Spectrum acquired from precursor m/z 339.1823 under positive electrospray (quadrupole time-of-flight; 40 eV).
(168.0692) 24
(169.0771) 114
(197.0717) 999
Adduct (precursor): [M+H]+
What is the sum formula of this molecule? C19H22N4O2
Which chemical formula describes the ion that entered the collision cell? C19H23N4O2+
In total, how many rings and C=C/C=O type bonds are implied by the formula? 11
SMILES: O=C(NCCCN1CCCC1=O)c1ccc(Nc2ccncc2)cc1
